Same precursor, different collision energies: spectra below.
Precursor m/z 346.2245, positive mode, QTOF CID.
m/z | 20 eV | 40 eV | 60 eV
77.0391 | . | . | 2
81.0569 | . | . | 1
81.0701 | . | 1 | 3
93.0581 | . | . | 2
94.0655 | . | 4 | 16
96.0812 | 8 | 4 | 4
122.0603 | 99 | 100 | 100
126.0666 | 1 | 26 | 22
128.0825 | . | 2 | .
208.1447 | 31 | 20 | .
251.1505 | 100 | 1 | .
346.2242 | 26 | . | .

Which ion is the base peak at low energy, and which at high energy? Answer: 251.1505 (C12H19N4O2+) and 122.0603 (C7H8NO+), respectively.
Q: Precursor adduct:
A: [M+H]+
Q: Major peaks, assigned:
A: 251.1505 C12H19N4O2+; 208.1447 C11H18N3O+; 126.0666 C5H8N3O+; 122.0603 C7H8NO+; 94.0655 C6H8N+
Q: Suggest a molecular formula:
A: C18H27N5O2
Q: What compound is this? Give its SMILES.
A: Cc1ccc(C(=O)NC2CCCCC2Cc2nn(C)c(=O)n2C)n1C
